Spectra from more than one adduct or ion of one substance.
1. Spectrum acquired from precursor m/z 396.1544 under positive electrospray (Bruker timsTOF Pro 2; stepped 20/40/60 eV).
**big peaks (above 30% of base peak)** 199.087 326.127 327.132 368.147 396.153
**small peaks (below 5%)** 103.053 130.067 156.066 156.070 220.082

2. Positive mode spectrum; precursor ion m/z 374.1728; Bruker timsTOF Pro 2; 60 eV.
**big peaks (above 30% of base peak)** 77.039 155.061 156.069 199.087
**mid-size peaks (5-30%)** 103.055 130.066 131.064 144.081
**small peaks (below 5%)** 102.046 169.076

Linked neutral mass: 373.1652 from 396.1544 as [M+Na]+, 373.1655 from 374.1728 as [M+H]+
Formula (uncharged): C20H19N7O
Product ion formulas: from the [M+Na]+ precursor, 326.127 C19H17N3NaO+; 199.087 C12H11N2O+
Elucidated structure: Cc1ccc(-n2nc(C(=O)NC(c3ccccc3)c3nnn[nH]3)cc2C)cc1
